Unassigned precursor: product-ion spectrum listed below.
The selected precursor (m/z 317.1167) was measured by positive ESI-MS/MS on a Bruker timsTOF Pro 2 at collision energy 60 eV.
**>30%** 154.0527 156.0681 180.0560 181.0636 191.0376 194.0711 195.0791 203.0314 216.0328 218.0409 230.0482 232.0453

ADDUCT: [M+H]+
FORMULA: C16H17ClN4O
RDBE: 10
GROUPS: amide, nitrile, benzene ring, pyridine, aryl chloride
SMILES: CC(C)NC(=O)CN(C)c1c(C#N)cnc2ccc(Cl)cc12
